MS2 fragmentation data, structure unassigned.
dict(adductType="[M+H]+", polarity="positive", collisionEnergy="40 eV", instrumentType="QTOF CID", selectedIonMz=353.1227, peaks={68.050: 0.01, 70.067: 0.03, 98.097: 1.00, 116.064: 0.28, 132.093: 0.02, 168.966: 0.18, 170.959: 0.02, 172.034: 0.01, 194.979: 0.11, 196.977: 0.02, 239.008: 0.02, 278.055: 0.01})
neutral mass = 352.1150
precursor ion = C17H26BrN2O+
formula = C17H25BrN2O
smiles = C1C(N)CCN(C(=O)CCCCc2ccc(Br)cc2)C1C
